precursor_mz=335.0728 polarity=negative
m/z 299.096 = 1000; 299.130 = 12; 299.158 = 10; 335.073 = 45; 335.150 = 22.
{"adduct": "[M+Cl]-", "formula": "C15H16N4OS", "precursor_ion": "C15H16ClN4OS-", "smiles": "CC(O)(CNc1ncnc2cnccc12)Cc1ccsc1", "instrument": "Orbitrap ID-X", "collision_energy": "NCE 15"}
